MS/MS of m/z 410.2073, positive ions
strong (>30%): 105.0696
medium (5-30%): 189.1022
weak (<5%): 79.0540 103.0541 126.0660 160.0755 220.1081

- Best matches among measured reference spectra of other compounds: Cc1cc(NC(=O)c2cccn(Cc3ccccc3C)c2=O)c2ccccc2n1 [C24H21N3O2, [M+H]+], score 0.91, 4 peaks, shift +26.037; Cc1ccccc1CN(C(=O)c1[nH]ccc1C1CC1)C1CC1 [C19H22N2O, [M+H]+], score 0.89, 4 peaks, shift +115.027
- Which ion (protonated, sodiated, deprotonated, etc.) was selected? [M+H]+
- If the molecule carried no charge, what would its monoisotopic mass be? 409.2002
- Formula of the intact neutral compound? C23H27N3O4
- What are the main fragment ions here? 220.1081 C11H14N3O2+; 105.0696 C8H9+; 79.0540 C6H7+
- Identify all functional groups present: carboxylic acid, benzene ring
- What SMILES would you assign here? Cc1ccc(Cn2nc(CCCc3ccc(OC(C)(C)C(=O)O)cc3)[nH]c2=O)cc1
- Instrument: Orbitrap ID-X
- Energy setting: NCE 60
